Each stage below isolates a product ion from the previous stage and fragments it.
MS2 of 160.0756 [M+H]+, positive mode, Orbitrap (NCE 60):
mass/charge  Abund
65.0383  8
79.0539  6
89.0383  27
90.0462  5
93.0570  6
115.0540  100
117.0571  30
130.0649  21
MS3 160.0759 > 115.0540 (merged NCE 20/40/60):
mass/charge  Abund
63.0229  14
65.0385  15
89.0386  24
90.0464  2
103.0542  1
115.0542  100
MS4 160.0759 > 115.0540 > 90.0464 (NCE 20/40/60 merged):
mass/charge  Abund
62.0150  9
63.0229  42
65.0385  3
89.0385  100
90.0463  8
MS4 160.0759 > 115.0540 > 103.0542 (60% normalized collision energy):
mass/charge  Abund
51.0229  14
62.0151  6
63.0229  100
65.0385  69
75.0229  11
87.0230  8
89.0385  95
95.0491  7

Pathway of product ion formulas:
C10H10NO+ -(CH3NO)-> C9H7+ -(C2H)-> C7H6+
C10H10NO+ -(CH3NO)-> C9H7+ -(C)-> C8H7+
Question: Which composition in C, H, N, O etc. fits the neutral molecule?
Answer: C10H9NO
Question: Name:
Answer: 3-(furan-2-yl)aniline
Question: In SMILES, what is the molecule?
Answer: Nc1cccc(-c2ccco2)c1
